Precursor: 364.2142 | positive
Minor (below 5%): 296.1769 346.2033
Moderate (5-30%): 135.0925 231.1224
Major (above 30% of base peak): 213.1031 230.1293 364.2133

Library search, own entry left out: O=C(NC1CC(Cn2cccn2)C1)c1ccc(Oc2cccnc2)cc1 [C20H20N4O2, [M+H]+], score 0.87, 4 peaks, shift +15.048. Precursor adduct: [M+H]+. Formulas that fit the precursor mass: C19H30N3O2P (-1.8 ppm), C21H25N5O (+2.8 ppm), C20H29NO5 (+6.5 ppm), C18H31F2NO2S (+7.1 ppm); 29 CHNOPSFCl formulas within 10 ppm. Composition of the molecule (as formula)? C21H25N5O. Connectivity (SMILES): Cc1cc(C)cc(-n2nc(C(=O)N3CCCCC3c3cn[nH]c3)cc2C)c1. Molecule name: 1-[1-(3,5-dimethylphenyl)-5-methyl-1H-pyrazole-3-carbonyl]-2-(1H-pyrazol-4-yl)piperidine. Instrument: Bruker timsTOF Pro 2. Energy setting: 20 eV. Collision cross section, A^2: 199.2.
